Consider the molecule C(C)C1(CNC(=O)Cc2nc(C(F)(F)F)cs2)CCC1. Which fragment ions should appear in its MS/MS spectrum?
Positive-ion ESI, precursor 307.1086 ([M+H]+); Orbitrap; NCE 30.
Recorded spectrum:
55.0543 <100> [C4H7+]
193.9889 <69> [C6H3F3NOS+]
211.0157 <49> [C6H6F3N2OS+]
97.1014 <27> [C7H13+]
69.0699 <13> [C5H9+]
184.0046 <8>
307.1107 <2> [C13H18F3N2OS+]
